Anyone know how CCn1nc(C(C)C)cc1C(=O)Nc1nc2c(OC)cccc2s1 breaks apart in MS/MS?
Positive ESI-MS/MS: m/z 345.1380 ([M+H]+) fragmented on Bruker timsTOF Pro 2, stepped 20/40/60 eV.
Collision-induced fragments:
94.0527:34
122.0478:74
137.0714:624
165.1028:1000
345.1382:514
